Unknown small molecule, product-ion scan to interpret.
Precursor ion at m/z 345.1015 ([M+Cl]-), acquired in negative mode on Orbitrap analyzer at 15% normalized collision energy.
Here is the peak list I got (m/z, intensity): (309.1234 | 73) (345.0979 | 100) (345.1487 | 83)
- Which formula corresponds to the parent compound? C18H18N2O3
- Proposed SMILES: Cc1cc(C)cc(NC(=O)CCn2c(=O)oc3ccccc32)c1
